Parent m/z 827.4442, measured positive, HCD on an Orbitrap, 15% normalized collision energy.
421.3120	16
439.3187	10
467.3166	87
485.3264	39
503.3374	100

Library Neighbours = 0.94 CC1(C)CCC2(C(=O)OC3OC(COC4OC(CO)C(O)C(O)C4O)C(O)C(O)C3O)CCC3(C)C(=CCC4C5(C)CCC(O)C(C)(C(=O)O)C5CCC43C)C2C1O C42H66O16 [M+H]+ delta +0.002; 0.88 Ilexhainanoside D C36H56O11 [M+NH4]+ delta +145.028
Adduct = [M+H]+
Formula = C42H66O16
Fragments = 503.3374 C30H47O6+; 485.3264 C30H45O5+; 467.3166 C30H43O4+
Class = Terpene glycosides
Smiles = CC1CCC2(C(=O)OC3OC(COC4OC(CO)C(O)C(O)C4O)C(O)C(O)C3O)CCC3(C)C(=CCC4C5(C)CCC(O)C(C)(C(=O)O)C5CCC43C)C2C1(C)O
